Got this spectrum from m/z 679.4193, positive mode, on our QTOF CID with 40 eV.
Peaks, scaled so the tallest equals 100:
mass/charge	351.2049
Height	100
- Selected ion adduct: [2M+Na]+
- Which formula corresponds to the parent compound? C20H28N2O2
